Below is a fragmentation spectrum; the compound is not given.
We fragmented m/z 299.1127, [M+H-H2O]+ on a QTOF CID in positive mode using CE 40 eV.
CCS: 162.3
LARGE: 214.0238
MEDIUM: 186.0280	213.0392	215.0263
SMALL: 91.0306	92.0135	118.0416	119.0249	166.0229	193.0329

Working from [M+H-H2O]+: M = 299.1127 + 17.0033 = 316.1160 Da.
Formula: C13H15F3N4O2, +4.0 ppm, RDBE 7 (one of 51 candidates at 10 ppm).
The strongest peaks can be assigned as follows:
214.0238 C8H3F3N3O+, loss of C5H11N
213.0392 C8H4F3N4+, loss of C5H10O
186.0280 C7H3F3N3+, loss of C6H11NO
Parts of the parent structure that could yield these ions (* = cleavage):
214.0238 *C(=O)c1nc(C(F)(F)F)n2ccncc12
186.0280 *c1nc(C(F)(F)F)n2ccncc12
Formula C13H15F3N4O2 - structure CC(C)C(CO)NC(=O)c1nc(C(F)(F)F)n2ccncc12.
